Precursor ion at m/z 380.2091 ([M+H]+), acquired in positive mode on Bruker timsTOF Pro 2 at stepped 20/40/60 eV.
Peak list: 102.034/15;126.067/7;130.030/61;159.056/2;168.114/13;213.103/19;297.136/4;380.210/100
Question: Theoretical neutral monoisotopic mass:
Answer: 379.2008
Question: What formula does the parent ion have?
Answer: C21H26N5O2+
Question: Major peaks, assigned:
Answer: 213.103 C13H13N2O+; 130.030 C8H4NO+; 102.034 C7H4N+
Question: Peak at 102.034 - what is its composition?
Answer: C7H4N+
Question: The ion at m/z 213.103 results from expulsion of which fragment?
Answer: C8H13N3O
Question: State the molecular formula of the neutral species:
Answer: C21H25N5O2
Question: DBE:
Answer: 12
Question: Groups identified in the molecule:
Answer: amide; nitrile; benzene ring; piperidine
Question: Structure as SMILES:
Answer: CC(C)N(C)c1cnn(C2CCCN(C(=O)c3ccc(C#N)cc3)C2)c(=O)c1
Question: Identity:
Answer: 4-(3-{4-[methyl(propan-2-yl)amino]-6-oxo-1,6-dihydropyridazin-1-yl}piperidine-1-carbonyl)benzonitrile
